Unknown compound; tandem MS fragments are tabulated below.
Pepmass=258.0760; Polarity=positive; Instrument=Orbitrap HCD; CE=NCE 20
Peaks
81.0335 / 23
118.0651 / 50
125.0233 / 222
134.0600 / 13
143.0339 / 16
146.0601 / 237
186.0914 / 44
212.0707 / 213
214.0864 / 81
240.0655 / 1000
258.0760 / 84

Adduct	[M+H]+
Formula	C14H11NO4
Smiles	O=C(O)c1occc1CN1C(=O)Cc2ccccc21
